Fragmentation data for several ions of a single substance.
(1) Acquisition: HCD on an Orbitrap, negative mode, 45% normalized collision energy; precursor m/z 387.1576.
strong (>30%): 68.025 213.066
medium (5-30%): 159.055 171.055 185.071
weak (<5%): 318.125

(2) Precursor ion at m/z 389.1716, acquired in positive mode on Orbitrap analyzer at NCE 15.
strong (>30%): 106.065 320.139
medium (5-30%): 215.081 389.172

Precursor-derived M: 388.1649 from 387.1576 as [M-H]-, 388.1643 from 389.1716 as [M+H]+.
Question: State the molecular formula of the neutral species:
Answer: C21H20N6O2
Question: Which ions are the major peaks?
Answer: from the [M-H]- precursor, 318.125 C19H16N3O2-, 213.066 C12H9N2O2-, 68.025 C2H2N3-
Question: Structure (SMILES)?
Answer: O=C(CCCc1nc(=O)c2ccccc2[nH]1)Nc1ccc(Cn2cncn2)cc1
